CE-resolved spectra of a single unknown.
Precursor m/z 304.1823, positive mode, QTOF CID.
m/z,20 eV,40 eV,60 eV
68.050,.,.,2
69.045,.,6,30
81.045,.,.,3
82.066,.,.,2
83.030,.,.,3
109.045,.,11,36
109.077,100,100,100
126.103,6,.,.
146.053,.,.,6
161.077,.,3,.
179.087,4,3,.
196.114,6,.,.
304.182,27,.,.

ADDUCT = [M+H]+
FRAGMENTS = 109.045 C7H6F+; 69.045 C3H5N2+
FORMULA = C17H22FN3O
SMILES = CC(CC(=O)NC(C)(C)c1ncc[nH]1)Cc1cccc(F)c1
